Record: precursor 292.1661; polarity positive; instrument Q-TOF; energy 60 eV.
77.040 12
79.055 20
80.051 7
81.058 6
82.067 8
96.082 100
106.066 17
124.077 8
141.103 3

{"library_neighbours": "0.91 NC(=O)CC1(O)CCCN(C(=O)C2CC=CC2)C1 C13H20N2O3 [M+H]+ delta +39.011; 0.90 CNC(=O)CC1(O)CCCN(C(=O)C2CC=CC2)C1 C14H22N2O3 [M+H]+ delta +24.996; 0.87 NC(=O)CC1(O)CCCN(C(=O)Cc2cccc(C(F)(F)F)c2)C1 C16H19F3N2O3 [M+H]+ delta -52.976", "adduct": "[M+H]+", "formula": "C15H21N3O3", "fragments": "106.066 C7H8N+, 96.082 C6H10N+, 79.055 C6H7+", "smiles": "NC(=O)CC1(O)CCCN(C(=O)c2[nH]ccc2C2CC2)C1"}
